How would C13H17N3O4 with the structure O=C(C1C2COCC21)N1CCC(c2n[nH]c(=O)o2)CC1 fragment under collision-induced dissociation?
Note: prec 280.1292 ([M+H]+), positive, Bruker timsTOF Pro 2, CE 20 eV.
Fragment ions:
**ABUNDANT** 111.045; 170.093; 280.129
**LESS ABUNDANT** 83.050
**LOW ABUNDANCE** 196.072
Collision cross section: 165.6
